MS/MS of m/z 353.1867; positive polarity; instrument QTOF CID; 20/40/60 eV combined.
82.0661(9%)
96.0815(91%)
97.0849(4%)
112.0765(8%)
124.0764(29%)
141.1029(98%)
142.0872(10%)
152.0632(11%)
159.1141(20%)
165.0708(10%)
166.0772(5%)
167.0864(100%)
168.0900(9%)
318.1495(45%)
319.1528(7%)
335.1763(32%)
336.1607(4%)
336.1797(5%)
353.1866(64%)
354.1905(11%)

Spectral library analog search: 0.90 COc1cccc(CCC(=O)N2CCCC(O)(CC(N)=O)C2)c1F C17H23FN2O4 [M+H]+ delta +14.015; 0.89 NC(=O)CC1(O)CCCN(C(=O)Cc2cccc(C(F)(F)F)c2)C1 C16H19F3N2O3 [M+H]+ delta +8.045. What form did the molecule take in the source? [M+H]+. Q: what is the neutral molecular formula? C21H24N2O3. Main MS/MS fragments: 335.1763 C21H23N2O2+; 318.1495 C21H20NO2+; 167.0864 C13H11+; 141.1029 C7H13N2O+; 96.0815 C6H10N+. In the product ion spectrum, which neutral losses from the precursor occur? H2O (water) to 335.1763. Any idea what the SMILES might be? NC(=O)CC1(O)CCCN(C(=O)Cc2ccc(-c3ccccc3)cc2)C1. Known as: 2-[1-(2-{[1,1'-biphenyl]-4-yl}acetyl)-3-hydroxypiperidin-3-yl]acetamide.
